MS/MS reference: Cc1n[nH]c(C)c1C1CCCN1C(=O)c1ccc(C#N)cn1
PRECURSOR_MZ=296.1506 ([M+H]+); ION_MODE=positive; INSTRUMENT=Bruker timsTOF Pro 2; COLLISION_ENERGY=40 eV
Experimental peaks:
76.0191 2 "C5H2N+"
93.0585 5 "C6H7N+"
97.0771 2 "C5H9N2+"
103.0298 100 "C6H3N2+"
108.0817 6 "C7H10N+"
109.0772 9 "C6H9N2+"
121.0405 11 "C6H5N2O+"
121.0770 2 "C7H9N2+"
131.0247 38 "C7H3N2O+"
133.0769 5 "C8H9N2+"
134.0849 6 "C8H10N2+"
137.1080 2 "C8H13N2+"
147.0926 3 "C9H11N2+"
149.0355 3
149.1082 21 "C9H13N2+"
200.0827 7 "C11H10N3O+"
CCS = 177.0
